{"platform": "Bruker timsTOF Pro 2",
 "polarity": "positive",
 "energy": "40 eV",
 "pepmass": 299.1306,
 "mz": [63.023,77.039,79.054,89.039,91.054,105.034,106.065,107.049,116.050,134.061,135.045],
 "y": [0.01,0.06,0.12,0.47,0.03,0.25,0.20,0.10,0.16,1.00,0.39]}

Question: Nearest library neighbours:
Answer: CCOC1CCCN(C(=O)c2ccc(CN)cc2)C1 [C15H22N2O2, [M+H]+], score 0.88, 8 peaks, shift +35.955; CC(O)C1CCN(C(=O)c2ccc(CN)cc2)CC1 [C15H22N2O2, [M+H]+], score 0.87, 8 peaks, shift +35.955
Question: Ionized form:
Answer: [M+H]+
Question: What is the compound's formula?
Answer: C16H15FN4O
Question: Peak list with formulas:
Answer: 134.061 C8H8NO+; 116.050 C8H6N+; 106.065 C7H8N+; 105.034 C7H5O+; 89.039 C7H5+
Question: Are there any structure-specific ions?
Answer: 105.034 = benzoyl; 91.054 = benzyl/tropylium; 77.039 = phenyl
Question: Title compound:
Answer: 4-(aminomethyl)-N-(5-fluoro-1-methyl-1H-1,3-benzodiazol-2-yl)benzamide
Question: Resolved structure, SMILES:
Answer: O=C(Nc1nc2cc(F)ccc2n1C)c1ccc(CN)cc1
